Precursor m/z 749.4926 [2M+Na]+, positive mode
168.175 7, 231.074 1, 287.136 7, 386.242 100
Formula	C20H33N3O3
Smiles	CC1CCN(C(CNC(=O)c2coc(C3CCOCC3)n2)C(C)C)CC1
Instrument	Bruker timsTOF Pro 2
Collision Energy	60 eV
Ccs	288.6
